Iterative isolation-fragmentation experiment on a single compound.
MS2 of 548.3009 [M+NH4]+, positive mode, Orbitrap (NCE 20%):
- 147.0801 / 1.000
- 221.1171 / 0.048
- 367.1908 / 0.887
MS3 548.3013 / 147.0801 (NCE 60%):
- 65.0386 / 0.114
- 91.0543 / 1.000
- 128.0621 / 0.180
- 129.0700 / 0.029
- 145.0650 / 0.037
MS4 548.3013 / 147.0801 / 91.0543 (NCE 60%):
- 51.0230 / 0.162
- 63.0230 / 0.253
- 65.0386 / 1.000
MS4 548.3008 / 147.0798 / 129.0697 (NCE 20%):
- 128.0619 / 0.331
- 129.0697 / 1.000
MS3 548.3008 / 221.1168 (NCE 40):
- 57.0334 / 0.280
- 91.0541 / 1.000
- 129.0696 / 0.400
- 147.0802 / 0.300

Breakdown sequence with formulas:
C33H42NO6+, minus C23H31NO5 gives C10H11O+, minus C3H4O gives C7H7+
C33H42NO6+, minus C23H31NO5 gives C10H11O+, minus H2O gives C10H9+
C33H42NO6+, minus C20H25NO3 gives C13H17O3+
Question: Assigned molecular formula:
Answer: C33H38O6
Question: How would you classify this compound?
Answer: Lipids and lipid-like molecules > Glycerolipids > Triradylcglycerols
Question: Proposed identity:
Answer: Glycerol phenylbutyrate
Question: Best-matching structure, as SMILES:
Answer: O=C(CCCc1ccccc1)OCC(COC(=O)CCCc1ccccc1)OC(=O)CCCc1ccccc1
